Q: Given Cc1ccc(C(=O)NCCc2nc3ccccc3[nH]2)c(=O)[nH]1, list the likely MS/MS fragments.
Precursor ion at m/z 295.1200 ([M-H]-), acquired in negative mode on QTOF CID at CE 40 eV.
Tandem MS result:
mass=160.088;height=0.46 (C9H10N3-)
mass=151.051;height=0.36 (C7H7N2O2-)
mass=143.061;height=0.07 (C9H7N2-)
mass=133.040;height=0.32 (C7H5N2O-)
mass=131.061;height=1.00 (C8H7N2-)
mass=130.053;height=0.09 (C8H6N2-)
mass=108.045;height=0.23 (C6H6NO-)
mass=106.029;height=0.03 (C6H4NO-)
CCS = 181.3
